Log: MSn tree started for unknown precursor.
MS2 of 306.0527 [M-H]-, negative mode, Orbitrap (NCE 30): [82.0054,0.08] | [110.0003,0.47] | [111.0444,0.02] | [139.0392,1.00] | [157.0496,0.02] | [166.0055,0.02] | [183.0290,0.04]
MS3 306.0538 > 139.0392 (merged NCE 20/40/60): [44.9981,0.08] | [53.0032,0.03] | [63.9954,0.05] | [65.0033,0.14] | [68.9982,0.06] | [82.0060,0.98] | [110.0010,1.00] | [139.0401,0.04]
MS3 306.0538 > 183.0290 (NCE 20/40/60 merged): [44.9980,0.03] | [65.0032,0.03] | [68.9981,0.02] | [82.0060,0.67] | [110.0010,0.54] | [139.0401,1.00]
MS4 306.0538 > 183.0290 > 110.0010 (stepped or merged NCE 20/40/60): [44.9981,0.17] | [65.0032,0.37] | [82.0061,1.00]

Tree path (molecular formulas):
C15H13ClNO4- -(C8H6ClNO)-> C7H7O3-
1. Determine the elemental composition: C15H14ClNO4
2. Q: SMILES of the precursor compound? CCOc1coc(C(=O)NCc2ccccc2Cl)cc1=O
